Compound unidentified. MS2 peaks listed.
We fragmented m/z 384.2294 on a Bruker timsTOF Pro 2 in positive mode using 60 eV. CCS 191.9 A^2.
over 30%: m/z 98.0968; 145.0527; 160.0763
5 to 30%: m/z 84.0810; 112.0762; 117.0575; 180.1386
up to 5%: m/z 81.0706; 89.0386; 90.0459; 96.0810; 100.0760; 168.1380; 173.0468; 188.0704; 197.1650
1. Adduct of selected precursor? [M+H]+
2. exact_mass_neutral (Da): 383.2209
3. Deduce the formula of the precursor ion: C22H30N3O3+
4. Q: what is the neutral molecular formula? C22H29N3O3
5. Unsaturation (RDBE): 10
6. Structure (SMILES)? COc1ccc2[nH]cc(CC(=O)N3CCC(CN4CCCCC4=O)CC3)c2c1
7. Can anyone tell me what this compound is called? 1-({1-[2-(5-methoxy-1H-indol-3-yl)acetyl]piperidin-4-yl}methyl)piperidin-2-one
